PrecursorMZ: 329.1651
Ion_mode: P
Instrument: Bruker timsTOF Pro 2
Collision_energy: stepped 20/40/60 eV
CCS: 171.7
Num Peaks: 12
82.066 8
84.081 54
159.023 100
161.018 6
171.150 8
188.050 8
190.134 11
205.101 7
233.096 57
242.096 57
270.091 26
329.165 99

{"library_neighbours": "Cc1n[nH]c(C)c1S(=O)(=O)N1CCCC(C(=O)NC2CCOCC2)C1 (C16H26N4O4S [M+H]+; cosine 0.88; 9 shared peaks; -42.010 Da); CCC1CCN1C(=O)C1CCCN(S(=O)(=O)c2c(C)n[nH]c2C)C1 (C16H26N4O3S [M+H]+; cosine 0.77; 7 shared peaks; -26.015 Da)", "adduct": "[M+H]+", "formula": "C14H24N4O3S", "diagnostic_ions": "84.081 = tetrahydropyridinium (piperidine type)", "groups": "amide; sulfonamide; piperidine; pyrazole", "smiles": "CCN(C)C(=O)C1CCCN(S(=O)(=O)c2c(C)n[nH]c2C)C1", "name": "1-[(3,5-dimethyl-1H-pyrazol-4-yl)sulfonyl]-N-ethyl-N-methylpiperidine-3-carboxamide"}
